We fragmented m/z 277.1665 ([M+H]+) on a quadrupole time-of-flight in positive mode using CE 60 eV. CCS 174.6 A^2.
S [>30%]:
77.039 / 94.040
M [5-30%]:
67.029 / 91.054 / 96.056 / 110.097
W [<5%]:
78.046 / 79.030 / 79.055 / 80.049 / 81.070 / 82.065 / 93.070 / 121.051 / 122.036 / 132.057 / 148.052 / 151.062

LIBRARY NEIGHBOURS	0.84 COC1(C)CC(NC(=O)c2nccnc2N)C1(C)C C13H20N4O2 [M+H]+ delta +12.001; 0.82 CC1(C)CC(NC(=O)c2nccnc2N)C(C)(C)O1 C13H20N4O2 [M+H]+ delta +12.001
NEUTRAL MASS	276.1586
CANDIDATE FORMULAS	C14H20N4O2 (+2.2 ppm), C12H25N2O3P (-3.8 ppm), C14H28OS2 (+3.9 ppm), C9H20F4N4O (+6.9 ppm); 8 CHNOPSFCl formulas within 10 ppm
FORMULA	C14H20N4O2
RDBE	7
SMILES	CCOC1CC(NC(=O)c2nccnc2N)C12CCC2
